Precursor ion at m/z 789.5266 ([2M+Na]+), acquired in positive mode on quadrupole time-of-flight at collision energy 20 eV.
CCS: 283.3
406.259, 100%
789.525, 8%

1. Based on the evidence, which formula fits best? C22H33N5O
